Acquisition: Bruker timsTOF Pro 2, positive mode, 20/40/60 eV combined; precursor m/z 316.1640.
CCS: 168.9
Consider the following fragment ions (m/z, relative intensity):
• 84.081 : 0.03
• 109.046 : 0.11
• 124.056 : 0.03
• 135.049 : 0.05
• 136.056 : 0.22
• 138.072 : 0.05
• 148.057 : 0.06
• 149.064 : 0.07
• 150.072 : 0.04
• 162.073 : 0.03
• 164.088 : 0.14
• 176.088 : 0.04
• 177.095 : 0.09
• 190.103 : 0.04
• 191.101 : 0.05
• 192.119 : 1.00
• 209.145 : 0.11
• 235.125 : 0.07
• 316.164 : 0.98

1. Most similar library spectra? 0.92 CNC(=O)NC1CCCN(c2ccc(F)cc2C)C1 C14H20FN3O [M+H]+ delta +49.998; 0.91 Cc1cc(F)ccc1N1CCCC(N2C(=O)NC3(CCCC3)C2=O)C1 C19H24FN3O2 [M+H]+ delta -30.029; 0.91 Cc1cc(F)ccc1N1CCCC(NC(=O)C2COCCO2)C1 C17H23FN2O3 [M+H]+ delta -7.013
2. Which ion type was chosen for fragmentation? [M+H]+
3. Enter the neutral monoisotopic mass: 315.1558
4. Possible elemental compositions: C10H26FN5OS2 (+1.4 ppm), C15H20F3N3O (+2.8 ppm), C9H25N5O5S (-2.9 ppm), C15H23F2N3S (-4.3 ppm); 31 CHNOPSFCl formulas within 10 ppm
5. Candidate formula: C15H20F3N3O
6. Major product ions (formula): 235.125 C13H16FN2O+, 191.101 C8H13F2N2O+, 177.095 C8H13F2NO+, 164.088 C7H12F2NO+, 149.064 C9H8FN+, 148.057 C6H8F2NO+, 138.072 C8H9FN+, 136.056 C5H8F2NO+
7. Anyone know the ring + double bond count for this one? 6
8. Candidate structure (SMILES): Cc1cc(F)ccc1N1CCCC(NC(=O)NCC(F)F)C1
9. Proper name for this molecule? 3-(2,2-difluoroethyl)-1-[1-(4-fluoro-2-methylphenyl)piperidin-3-yl]urea
